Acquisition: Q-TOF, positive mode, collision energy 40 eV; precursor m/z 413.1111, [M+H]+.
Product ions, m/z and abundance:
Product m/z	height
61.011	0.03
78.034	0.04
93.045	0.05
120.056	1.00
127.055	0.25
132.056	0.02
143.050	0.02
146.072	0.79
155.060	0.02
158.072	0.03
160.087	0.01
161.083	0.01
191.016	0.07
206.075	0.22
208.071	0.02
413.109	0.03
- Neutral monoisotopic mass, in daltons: 412.1028
- Precursor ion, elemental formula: C20H21N4O2S2+
- Propose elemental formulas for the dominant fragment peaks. 146.072 C8H8N3+, 127.055 C10H7+, 120.056 C6H6N3+
- Which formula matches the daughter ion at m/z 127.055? C10H7+
- The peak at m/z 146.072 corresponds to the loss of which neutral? C12H13NO2S2
- Formula: C20H20N4O2S2
- Unsaturation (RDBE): 13
- Substructures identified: sulfonamide, thioether, benzene ring, pyridine
- What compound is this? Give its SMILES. O=S(=O)(NC(CCSC)c1nnc2ccccn12)c1cccc2ccccc12
